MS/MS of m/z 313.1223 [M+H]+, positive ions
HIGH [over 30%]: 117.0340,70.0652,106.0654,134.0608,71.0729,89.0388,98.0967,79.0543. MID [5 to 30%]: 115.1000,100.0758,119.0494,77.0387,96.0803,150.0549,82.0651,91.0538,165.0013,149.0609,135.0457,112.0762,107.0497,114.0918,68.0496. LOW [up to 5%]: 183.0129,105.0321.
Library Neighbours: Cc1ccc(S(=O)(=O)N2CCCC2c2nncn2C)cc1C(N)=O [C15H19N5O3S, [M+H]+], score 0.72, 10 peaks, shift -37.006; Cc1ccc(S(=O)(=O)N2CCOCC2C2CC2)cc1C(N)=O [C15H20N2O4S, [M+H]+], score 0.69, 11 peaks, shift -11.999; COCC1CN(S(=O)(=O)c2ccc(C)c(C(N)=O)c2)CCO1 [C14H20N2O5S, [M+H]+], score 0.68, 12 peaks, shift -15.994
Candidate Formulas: C14H20N2O4S (+2.1 ppm), C15H16N6S (-2.2 ppm), C9H21ClN6O2S (+4.8 ppm), C15H13FN6O (+4.9 ppm), C14H17FN2O5 (+9.2 ppm); 50 CHNOPSFCl formulas within 10 ppm
Formula: C14H20N2O4S
Fragments: 117.0340 C8H5O+; 106.0654 C7H8N+; 70.0652 C4H8N+
Smiles: Cc1ccc(S(=O)(=O)N2CC(C)OC(C)C2)cc1C(N)=O
Instrument: Bruker timsTOF Pro 2
Collision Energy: 40 eV
Ccs: 170.8
